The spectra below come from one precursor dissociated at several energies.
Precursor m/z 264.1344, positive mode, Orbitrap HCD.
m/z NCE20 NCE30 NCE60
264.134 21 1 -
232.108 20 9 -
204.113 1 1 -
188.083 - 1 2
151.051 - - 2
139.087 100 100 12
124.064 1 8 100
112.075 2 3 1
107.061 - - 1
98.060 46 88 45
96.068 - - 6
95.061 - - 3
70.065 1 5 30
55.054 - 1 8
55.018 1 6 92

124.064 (C6H8N2O+) becomes the base peak at high energy, while 139.087 (C7H11N2O+) holds that role at low energy.
{"adduct": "[M+H]+", "fragments": "232.108 C12H14N3O2+, 139.087 C7H11N2O+, 124.064 C6H8N2O+, 98.060 C5H8NO+, 70.065 C4H8N+, 55.018 C3H3O+", "formula": "C13H17N3O3", "smiles": "COc1ncc(C)cc1NC(=O)C1CCCC(=O)N1"}
